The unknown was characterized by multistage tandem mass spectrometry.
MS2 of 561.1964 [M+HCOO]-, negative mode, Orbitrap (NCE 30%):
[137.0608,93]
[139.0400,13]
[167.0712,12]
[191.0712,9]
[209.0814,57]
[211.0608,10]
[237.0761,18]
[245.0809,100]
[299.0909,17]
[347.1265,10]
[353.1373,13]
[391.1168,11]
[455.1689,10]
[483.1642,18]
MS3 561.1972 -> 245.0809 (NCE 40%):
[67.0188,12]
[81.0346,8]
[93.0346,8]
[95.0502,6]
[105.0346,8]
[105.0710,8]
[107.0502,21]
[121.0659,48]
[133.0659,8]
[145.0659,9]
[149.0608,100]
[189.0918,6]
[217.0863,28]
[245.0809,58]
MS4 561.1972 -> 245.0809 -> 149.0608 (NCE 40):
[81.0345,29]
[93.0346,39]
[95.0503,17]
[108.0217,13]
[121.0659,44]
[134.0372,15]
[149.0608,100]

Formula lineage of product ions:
C28H33O12- -(C14H20O8)-> C14H13O4- -(C5H4O2)-> C9H9O2-
Formula: C27H32O10
Class: Fatty Acyls / Eicosanoids
Smiles: COC(=O)C(O)C1C2(C)CC3(O)C(C(=O)C2O)C24OC25CC(=O)OC(c2ccoc2)C5(C)CCC4C13C
Main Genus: Khaya
